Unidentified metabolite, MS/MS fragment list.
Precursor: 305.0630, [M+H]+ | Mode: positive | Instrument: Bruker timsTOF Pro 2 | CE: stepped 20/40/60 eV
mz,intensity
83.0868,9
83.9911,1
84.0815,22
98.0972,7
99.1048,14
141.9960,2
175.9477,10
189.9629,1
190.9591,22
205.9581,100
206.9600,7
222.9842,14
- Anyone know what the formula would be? C11H16N2O4S2
- Top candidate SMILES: CCC1(CNS(=O)(=O)c2csnc2C(=O)OC)CC1
- What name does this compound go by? methyl 4-{[(1-ethylcyclopropyl)methyl]sulfamoyl}-1,2-thiazole-3-carboxylate
